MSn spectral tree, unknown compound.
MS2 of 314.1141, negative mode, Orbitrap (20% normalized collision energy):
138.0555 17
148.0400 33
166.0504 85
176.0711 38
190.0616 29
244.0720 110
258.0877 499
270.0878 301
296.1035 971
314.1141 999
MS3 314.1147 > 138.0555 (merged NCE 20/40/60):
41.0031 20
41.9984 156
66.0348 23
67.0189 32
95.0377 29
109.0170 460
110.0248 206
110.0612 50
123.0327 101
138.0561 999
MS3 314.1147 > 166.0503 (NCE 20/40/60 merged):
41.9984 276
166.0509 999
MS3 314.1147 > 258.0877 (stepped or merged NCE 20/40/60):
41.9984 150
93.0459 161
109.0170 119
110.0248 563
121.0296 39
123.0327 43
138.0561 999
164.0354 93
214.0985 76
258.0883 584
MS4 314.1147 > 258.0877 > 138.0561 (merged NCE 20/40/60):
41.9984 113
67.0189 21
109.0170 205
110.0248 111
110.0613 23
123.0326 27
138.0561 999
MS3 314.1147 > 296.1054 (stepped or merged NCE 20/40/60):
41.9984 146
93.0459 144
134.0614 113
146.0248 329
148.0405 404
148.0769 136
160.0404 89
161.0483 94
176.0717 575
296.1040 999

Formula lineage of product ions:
C16H16N3O4- -(C9H8N2O2)-> C7H8NO2-
C16H16N3O4- -(C8H8N2O)-> C8H8NO3-
C16H16N3O4- -(C3H4O)-> C13H12N3O3- -(C6H4N2O)-> C7H8NO2-
C16H16N3O4- -(H2O)-> C16H14N3O3-
{"adduct": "[M-H]-", "formula": "C16H17N3O4", "smiles": "CC(C(=O)Nc1ccncc1)N1C(=O)C2C3CCC(O3)C2C1=O"}
